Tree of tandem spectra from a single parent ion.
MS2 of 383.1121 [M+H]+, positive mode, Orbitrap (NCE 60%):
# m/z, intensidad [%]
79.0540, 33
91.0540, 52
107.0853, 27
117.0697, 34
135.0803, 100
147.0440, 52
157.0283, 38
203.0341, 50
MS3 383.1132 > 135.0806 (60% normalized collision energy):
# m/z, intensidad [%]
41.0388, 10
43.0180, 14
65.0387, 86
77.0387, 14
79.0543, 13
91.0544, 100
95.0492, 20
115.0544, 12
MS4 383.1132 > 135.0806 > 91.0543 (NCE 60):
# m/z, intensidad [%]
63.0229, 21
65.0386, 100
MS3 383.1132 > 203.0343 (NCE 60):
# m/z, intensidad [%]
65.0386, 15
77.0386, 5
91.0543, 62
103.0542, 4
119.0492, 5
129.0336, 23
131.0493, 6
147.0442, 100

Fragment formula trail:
C21H19O7+ -(C12H8O6)-> C9H11O+ -(C2H4O)-> C7H7+
C21H19O7+ -(C10H12O3)-> C11H7O4+
Formula	C21H18O7
Name	2',3'-Epoxyindicolactone
Smiles	c1(=O)ccc2cc3ccoc3c(OCC3OC3(C)CC3C=C(C)C(=O)O3)c2o1
